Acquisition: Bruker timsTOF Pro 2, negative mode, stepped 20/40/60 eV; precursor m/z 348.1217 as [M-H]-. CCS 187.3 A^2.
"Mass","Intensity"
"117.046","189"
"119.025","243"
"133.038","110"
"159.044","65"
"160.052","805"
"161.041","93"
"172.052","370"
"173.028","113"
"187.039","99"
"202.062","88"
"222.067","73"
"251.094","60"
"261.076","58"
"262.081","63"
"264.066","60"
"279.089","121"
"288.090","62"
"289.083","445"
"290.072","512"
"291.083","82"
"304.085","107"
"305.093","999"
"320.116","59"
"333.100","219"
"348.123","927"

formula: C17H15N7O2
smiles: c1cc(OC)c(-n2nnnc2C)cc1NC(=O)c1ccc2nccn2c1
